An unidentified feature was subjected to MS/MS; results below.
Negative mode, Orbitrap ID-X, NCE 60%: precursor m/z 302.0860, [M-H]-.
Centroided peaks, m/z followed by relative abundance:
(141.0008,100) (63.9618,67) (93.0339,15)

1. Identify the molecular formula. C16H17NO3S
2. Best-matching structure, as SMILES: Cc1ccccc1NC(=O)CCS(=O)(=O)c1ccccc1
